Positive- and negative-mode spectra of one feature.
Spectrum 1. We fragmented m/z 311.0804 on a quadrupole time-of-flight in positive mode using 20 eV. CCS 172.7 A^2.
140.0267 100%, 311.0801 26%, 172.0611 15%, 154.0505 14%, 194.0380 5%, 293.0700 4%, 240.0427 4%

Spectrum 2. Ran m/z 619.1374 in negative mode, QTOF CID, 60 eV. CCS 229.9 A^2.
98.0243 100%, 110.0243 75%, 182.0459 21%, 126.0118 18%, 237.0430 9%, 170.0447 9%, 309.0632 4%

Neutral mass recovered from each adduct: 310.0731 from 311.0804 as [M+H]+, 310.0723 from 619.1374 as [2M-H]-.
{"formula": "C14H15ClN2O4", "fragments": "from the [2M-H]- precursor, 237.0430 C11H10ClN2O2-, 182.0459 C8H8NO4-, 126.0118 C6H5ClN-, 110.0243 C5H4NO2-, 98.0243 C4H4NO2-", "smiles": "O=C(O)CCNC(=O)C1CC(=O)N(c2ccc(Cl)cc2)C1"}
